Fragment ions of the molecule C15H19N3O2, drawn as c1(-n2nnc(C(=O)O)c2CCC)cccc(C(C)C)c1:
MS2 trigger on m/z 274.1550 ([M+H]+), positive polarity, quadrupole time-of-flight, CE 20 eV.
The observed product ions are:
strong (> 30 %)	186.0925 188.1441
medium (5–30 %)	256.1456 274.1560
weak (≤ 5 %)	158.0971
